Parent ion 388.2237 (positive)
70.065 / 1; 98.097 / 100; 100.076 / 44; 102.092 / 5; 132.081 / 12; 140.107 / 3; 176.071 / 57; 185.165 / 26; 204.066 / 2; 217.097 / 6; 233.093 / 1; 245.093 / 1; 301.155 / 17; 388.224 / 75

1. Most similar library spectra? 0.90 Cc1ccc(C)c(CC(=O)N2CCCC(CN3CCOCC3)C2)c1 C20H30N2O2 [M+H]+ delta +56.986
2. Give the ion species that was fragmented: [M+H]+
3. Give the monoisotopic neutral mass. 387.2158
4. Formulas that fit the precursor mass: C21H29N3O4 (+1.6 ppm), C17H25N9O2 (+8.5 ppm), C17H31FN5O2P (-9.1 ppm), C18H31ClFN5O (-9.5 ppm); 55 CHNOPSFCl formulas within 10 ppm
5. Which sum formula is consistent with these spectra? C21H29N3O4
6. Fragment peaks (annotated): 301.155 C17H21N2O3+; 217.097 C12H13N2O2+; 185.165 C10H21N2O+; 176.071 C10H10NO2+; 132.081 C9H10N+; 102.092 C5H12NO+; 100.076 C5H10NO+; 98.097 C6H12N+
7. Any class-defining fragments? 100.076 = methylene-morpholinium
8. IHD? 9
9. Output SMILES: O=C(Cc1ccc(N2CCOC2=O)cc1)N1CCCC(CN2CCOCC2)C1
10. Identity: 3-(4-{2-[(3R)-3-[(morpholin-4-yl)methyl]piperidin-1-yl]-2-oxoethyl}phenyl)-1,3-oxazolidin-2-one
11. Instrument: Bruker timsTOF Pro 2
12. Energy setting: 40 eV
13. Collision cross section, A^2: 185.3
